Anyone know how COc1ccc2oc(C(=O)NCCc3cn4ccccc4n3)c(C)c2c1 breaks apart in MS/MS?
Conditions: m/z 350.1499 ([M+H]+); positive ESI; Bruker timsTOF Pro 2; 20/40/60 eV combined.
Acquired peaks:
mass & I & ion \\
78.0343 & 94 &  \\
118.0422 & 58 &  \\
119.0707 & 113 &  \\
131.0576 & 66 &  \\
132.0744 & 94 &  \\
133.0620 & 65 &  \\
145.0758 & 851 & C9H9N2+ \\
174.0518 & 83 &  \\
174.1057 & 73 &  \\
188.0811 & 49 & C10H10N3O+ \\
189.0548 & 495 & C11H9O3+ \\
189.0641 & 74 &  \\
260.0915 & 76 &  \\
350.1500 & 1000 & C20H20N3O3+ \\
